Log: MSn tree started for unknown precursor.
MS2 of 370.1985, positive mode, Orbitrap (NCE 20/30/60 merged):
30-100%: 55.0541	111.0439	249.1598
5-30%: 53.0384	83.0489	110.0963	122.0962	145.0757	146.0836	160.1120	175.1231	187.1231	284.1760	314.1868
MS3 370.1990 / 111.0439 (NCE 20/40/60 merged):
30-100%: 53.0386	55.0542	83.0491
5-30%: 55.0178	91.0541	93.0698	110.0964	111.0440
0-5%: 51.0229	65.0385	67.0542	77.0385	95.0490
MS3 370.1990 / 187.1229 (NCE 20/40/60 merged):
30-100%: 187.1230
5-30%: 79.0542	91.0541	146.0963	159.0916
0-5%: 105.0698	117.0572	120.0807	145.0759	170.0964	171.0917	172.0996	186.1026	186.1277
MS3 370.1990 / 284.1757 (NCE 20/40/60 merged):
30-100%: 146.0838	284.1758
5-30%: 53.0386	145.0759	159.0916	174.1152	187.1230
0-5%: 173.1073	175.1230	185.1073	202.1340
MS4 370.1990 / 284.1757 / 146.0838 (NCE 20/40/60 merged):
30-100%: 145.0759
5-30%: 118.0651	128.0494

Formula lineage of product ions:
C18H24N7O2+, minus C12H17N7 gives C6H7O2+
C18H24N7O2+, minus C6H9N5O2 gives C12H15N2+
Ion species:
[M+H]+
So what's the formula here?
C18H23N7O2
Inferred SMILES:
O=C(NCC12CCCC1CN(c1ccc3nnnn3n1)C2)C1=CCOCC1
